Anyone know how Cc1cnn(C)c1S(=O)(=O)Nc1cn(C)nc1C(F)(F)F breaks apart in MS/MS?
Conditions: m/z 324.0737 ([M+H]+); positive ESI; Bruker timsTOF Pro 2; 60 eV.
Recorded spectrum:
**above 30% of base peak** 97.077 [C5H9N2+]
**5-30%** 69.046	80.050	81.046	95.061 [C5H7N2+]	108.056	109.076	120.056	122.072	136.087	164.045	188.094	204.068
**below 5%** 106.041	165.050	175.099
Collision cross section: 160.1
